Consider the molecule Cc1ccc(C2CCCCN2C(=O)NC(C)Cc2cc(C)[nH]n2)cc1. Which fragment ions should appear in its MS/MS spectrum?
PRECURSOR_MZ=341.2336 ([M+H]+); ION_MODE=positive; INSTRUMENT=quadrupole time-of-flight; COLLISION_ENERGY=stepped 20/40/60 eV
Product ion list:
"176.1445","100"[C12H18N+] "123.0923","37"[C7H11N2+] "105.0704","28"[C8H9+] "166.0983","22"[C8H12N3O+] "119.0500","15" "140.1188","13"[C7H14N3+] "159.1176","13"[C12H15+] "202.1237","12"[C13H16NO+] "131.0862","12"[C10H11+] "95.0608","9"[C5H7N2+] "91.0548","8"[C7H7+] "341.2346","7"[C20H29N4O+] "129.0705","3"[C10H9+] "144.0943","2"[C11H12+] "174.1285","2"[C12H16N+]
